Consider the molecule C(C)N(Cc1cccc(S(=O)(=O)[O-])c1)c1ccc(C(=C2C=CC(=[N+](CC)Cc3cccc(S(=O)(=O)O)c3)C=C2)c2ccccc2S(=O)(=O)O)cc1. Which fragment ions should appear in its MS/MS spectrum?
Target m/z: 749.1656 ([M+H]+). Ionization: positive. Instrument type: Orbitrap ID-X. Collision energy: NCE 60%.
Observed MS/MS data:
strong (>30%): 171.0113 272.0386 120.0443
medium (5-30%): 284.1445 136.0757 208.0762 236.1077 192.0811 312.1630 311.1553 180.0573 107.0490
